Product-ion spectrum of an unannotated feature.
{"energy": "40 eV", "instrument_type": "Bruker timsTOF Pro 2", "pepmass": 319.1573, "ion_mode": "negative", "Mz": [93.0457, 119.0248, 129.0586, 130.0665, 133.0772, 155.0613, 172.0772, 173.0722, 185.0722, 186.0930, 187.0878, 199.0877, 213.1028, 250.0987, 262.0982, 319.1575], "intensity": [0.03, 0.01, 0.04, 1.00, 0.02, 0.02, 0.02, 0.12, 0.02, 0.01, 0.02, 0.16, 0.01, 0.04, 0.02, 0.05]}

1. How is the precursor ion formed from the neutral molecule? [M-H]-
2. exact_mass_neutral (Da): 320.1637
3. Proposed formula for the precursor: C19H19N4O-
4. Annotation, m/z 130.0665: C9H8N-
5. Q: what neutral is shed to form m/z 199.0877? C7H8N2
6. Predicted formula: C19H20N4O
7. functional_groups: amide, benzene ring, indole, piperidine
8. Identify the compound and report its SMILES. c1cc(C2CCN(C(=O)c3cc4ccc(C)cc4[nH]3)CC2)cnn1
